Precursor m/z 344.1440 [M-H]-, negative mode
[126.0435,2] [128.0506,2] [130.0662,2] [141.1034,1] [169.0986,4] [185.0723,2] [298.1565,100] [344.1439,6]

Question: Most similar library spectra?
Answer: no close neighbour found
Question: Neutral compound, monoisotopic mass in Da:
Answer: 345.1511
Question: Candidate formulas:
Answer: C18H23N3O2S (+0.5 ppm), C12H29Cl2N5S (-2.3 ppm), C13H23F4N3OS (+4.3 ppm), C14H24F4NO2P (+9.3 ppm); 57 CHNOPSFCl formulas within 10 ppm
Question: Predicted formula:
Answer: C18H23N3O2S
Question: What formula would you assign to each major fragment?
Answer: 298.1565 C17H20N3O2-; 169.0986 C8H13N2O2-
Question: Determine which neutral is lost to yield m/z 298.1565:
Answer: CH2S
Question: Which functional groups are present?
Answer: amide, thioether, benzene ring, indole
Question: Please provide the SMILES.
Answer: CC(C)N(C)C(=O)C1CSCN1C(=O)Cc1c[nH]c2ccccc12
Question: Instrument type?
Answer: Bruker timsTOF Pro 2
Question: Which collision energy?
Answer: stepped 20/40/60 eV
Question: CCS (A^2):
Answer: 176.5
